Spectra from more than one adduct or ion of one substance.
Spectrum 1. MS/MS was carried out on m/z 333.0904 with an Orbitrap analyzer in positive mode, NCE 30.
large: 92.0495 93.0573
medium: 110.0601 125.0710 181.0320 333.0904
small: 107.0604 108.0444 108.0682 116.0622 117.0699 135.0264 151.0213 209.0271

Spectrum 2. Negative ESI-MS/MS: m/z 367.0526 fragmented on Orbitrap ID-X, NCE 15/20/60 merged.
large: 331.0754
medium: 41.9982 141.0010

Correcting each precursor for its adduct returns 332.0831 from 333.0904 as [M+H]+; 332.0832 from 367.0526 as [M+Cl]-.
Elemental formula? C16H16N2O4S
Top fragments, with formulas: from the [M+H]+ precursor, 181.0320 C9H9O2S+, 125.0710 C6H9N2O+, 110.0601 C6H8NO+, 93.0573 C6H7N+, 92.0495 C6H6N+
Elucidated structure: O=C(NOCc1cccnc1)C1CCS(=O)(=O)c2ccccc21
